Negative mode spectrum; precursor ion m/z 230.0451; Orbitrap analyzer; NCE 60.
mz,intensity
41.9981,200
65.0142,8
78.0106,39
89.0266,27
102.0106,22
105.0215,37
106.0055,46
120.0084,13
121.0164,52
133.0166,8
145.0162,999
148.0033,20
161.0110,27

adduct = [M-H]-
formula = C12H9NO4
smiles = C=CCN1C(=O)c2ccc(C(=O)O)cc2C1=O
